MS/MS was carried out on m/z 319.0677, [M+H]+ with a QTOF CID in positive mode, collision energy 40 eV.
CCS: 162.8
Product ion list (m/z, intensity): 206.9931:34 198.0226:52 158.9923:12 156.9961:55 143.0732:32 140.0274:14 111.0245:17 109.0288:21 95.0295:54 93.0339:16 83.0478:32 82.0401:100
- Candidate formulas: C11H12F2N4O3S (+1.9 ppm), C14H11FN4O2S (+5.5 ppm), C12H21Cl2FO2S (-6.0 ppm), C9H12ClFN8S (+8.2 ppm), C9H11F5N4OS (+9.6 ppm); 80 CHNOPSFCl formulas within 10 ppm
- Neutral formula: C11H12F2N4O3S
- Write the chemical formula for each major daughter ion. 206.9931 C7H5F2O3S+, 198.0226 C8H8NO3S+, 156.9961 C6H5O3S+, 95.0295 C6H4F+, 82.0401 C3H4N3+
- Any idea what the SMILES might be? CN(Cc1nnc[nH]1)S(=O)(=O)c1ccccc1OC(F)F
